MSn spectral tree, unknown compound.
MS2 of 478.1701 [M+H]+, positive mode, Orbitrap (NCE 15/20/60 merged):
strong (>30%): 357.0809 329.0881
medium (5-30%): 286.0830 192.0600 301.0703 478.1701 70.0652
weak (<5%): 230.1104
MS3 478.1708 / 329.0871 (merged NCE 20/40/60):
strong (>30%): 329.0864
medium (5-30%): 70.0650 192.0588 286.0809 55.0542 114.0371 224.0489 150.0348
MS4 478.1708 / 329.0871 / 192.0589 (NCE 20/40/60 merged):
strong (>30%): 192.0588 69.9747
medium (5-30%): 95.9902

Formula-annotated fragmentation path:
C25H25FN5O2S+, minus C9H11NO gives C16H14FN4OS+
FORMULA: C25H24FN5O2S
SMILES: O=C(Cn1nc(-c2ccc(F)cc2)c2sc(N3CCCC3)nc2c1=O)NCCc1ccccc1
